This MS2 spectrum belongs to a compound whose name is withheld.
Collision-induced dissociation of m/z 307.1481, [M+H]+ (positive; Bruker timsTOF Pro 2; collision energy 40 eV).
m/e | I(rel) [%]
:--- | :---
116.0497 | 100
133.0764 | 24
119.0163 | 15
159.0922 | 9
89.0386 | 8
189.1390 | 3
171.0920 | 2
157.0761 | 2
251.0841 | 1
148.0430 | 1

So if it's [M+H]+, the molecule itself is 307.1481 - 1.0073 = 306.1408 Da.
Of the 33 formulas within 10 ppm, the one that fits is C16H22N2O2S (+2.0 ppm, RDBE 7).
Working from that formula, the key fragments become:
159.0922 C10H11N2+, loss of C6H12O2S
133.0764 C8H9N2+, loss of C8H14O2S
119.0163 C4H7O2S+, loss of C12H16N2
116.0497 C8H6N+, loss of C8H17NO2S
89.0386 C7H5+, loss of C9H18N2O2S
Interpreted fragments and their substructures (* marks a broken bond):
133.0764 *N(*)Cc1ccccc1C#N
119.0163 *C1CCS(=O)(=O)C1
116.0497 *Cc1ccccc1C#N
89.0386 *Cc1ccccc1*
The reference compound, CC(C)CN(Cc1ccccc1C#N)C1CCS(=O)(=O)C1, has the formula C16H22N2O2S.
